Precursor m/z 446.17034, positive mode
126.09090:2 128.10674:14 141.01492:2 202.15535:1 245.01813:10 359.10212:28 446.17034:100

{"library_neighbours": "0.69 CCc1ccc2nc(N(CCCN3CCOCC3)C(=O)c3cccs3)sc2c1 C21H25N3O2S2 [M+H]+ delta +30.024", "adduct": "[M+H]+", "neutral_mass": "445.1636", "candidate_formulas": "C28H28ClNS (-0.1 ppm), C23H25F2N3O2S (-1.1 ppm), C16H25F2N9S2 (-2.6 ppm), C19H37Cl2NO2S2 (-2.7 ppm), C19H29Cl2N5O3 (-3.8 ppm); 100 CHNOPSFCl formulas within 5 ppm", "formula": "C23H25F2N3O2S", "neutral_losses": "C4H9NO (morpholine) to 359.10212", "smiles": "Cc1ccc(C)c2sc(N(CCCN3CCOCC3)C(=O)c3ccc(F)cc3F)nc12", "instrument": "Orbitrap ID-X", "collision_energy": "NCE 20%"}
